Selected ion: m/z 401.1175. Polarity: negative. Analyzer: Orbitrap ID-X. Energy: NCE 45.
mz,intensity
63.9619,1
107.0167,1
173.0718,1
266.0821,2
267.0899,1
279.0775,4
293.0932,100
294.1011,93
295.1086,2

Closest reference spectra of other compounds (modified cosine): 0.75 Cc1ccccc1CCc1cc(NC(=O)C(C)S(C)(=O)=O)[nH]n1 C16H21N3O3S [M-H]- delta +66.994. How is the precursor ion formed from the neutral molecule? [M-H]-. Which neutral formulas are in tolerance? C20H22N2O5S (-0.4 ppm), C15H23ClN6O3S (+1.7 ppm), C11H21F6N4O3P (-1.9 ppm), C18H19ClF4N4 (+3.3 ppm), C18H27O6PS (-4.5 ppm); 91 CHNOPSFCl formulas within 5 ppm. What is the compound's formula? C20H22N2O5S. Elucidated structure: CCCS(=O)(=O)N1CCCc2ccc(NC(=O)c3ccc4c(c3)OCO4)cc21.
